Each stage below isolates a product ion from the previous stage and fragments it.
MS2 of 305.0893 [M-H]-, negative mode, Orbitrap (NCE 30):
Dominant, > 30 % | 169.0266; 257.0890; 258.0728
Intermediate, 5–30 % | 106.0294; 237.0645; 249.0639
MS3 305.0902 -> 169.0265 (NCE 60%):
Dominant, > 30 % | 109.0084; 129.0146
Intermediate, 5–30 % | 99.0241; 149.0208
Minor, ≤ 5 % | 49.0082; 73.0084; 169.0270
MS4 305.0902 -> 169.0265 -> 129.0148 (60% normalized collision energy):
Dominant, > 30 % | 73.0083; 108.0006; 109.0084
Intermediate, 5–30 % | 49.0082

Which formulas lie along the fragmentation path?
C16H12F3N2O- -(C7H8N2O)-> C9H4F3- -(F2H2)-> C9H2F-
{"formula": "C16H13F3N2O", "smiles": "N#CC1(CC(=O)NCC#Cc2ccc(C(F)(F)F)cc2)CC1", "name": "2-(1-cyanocyclopropyl)-N-{3-[4-(trifluoromethyl)phenyl]prop-2-yn-1-yl}acetamide"}
